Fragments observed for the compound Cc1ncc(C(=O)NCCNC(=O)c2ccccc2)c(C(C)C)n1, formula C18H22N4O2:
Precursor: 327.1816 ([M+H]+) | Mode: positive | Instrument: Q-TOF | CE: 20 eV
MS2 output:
105.034 (rel. 19) C7H5O+ / 147.092 (rel. 6) C9H11N2+ / 148.076 (rel. 9) C9H10NO+ / 163.087 (rel. 100) C9H11N2O+ / 165.103 (rel. 8) C9H13N2O+ / 205.146 (rel. 2) C11H17N4+ / 206.129 (rel. 5) C11H16N3O+ / 327.182 (rel. 67) C18H23N4O2+
Collision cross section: 184.4
